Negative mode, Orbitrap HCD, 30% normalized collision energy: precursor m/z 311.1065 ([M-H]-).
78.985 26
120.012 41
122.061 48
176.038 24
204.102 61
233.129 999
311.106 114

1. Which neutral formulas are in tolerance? C9H18ClF5N4 (-0.8 ppm), C14H20N2O4S (-1.9 ppm), C12H14F2N6O2 (-2.7 ppm), C16H21ClO4 (+3.0 ppm); 25 CHNOPSFCl formulas within 5 ppm
2. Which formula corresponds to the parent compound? C14H20N2O4S
3. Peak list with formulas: 233.129 C13H17N2O2-; 204.102 C12H14NO2-; 122.061 C7H8NO-; 120.012 C3H6NO2S-
4. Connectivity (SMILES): C(=O)(Nc1ccccc1OC)C1CCCN(S(C)(=O)=O)C1
